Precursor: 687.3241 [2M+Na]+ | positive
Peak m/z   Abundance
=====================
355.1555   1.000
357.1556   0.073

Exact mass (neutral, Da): 332.1671. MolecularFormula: C17H24N4OS. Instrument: Bruker timsTOF Pro 2. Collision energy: 40 eV. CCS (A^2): 257.5.
